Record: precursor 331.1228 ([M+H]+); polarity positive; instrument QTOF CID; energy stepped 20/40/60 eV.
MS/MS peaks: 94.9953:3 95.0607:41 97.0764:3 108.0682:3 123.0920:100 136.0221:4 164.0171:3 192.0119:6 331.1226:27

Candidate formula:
C16H18N4O2S
Which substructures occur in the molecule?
amide, furan, imidazole, thiazole
What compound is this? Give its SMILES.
o1cc(C(=O)NC(C)c2nccn2CC)cc1-c1csc(C)n1
